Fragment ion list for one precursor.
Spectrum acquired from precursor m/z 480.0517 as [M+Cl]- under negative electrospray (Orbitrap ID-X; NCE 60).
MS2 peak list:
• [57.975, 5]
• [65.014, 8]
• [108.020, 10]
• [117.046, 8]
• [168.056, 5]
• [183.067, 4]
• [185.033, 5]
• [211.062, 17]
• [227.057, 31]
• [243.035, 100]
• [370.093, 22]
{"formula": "C20H14F3N5O2S", "smiles": "O=C(CSc1nc2[nH]ncc2c(=O)n1-c1ccccc1)Nc1cccc(C(F)(F)F)c1"}
